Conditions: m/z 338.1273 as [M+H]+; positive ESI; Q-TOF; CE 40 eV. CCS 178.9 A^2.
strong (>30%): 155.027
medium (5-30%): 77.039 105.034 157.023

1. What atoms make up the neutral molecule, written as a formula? C16H20ClN3O3
2. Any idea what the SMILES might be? COc1ccc(CNC2COCC2Oc2cnn(C)c2)cc1Cl
